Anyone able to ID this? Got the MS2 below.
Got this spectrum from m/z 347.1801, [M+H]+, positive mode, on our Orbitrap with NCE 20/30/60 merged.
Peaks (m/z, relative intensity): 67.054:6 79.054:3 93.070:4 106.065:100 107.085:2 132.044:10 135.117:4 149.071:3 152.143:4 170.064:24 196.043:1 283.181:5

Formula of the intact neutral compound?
C19H26N2O2S
Best-matching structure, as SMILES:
C[S+]([O-])Cc1ccccc1NC(=O)NC1CC2CC1C1CCCC21
